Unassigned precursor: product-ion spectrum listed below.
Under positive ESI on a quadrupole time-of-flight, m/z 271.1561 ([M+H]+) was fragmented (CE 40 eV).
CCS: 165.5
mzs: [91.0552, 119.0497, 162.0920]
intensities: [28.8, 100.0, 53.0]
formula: C15H18N4O
smiles: C1CC1c1nncn1CCNC(=O)c1ccc(C)cc1
name: N-[2-(3-cyclopropyl-4H-1,2,4-triazol-4-yl)ethyl]-4-methylbenzamide
